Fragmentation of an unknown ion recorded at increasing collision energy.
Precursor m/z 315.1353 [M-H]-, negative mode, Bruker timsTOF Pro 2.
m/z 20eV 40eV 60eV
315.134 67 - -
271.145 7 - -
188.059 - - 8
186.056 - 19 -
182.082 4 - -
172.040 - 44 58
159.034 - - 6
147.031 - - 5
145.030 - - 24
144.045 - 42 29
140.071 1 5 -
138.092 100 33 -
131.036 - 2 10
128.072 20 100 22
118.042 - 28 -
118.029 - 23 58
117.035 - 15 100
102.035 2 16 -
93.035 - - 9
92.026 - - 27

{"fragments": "186.056 C11H8NO2-; 172.040 C10H6NO2-; 145.030 C9H5O2-; 144.045 C9H6NO-; 128.072 C6H10NO2-; 118.029 C7H4NO-; 92.026 C6H4O-", "formula": "C17H20N2O4", "smiles": "COc1ccc(-c2cc(CN3CCCC3(C)C(=O)O)on2)cc1"}
